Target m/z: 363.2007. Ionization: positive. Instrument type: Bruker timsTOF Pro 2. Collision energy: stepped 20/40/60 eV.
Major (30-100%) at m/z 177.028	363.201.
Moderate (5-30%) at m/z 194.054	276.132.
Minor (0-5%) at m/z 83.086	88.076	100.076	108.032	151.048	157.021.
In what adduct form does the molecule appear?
[M+H]+
Precursor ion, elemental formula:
C16H26F3N4O2+
Ion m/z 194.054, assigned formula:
C6H7F3N3O+
Formula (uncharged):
C16H25F3N4O2
How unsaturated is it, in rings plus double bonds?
5
Groups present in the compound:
amide; tertiary amine; morpholine; pyrazole; trifluoromethyl
Compound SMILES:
CC(C)CC(CNC(=O)c1cnn(CC(F)(F)F)c1)N1CCOCC1
